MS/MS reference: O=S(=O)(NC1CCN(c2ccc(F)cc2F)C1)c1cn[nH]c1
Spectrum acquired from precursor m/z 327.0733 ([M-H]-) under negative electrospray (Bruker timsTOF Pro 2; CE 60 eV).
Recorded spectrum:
129.984;38 82.018;32 67.031;100 66.023;22 65.014;4
CCS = 170.7
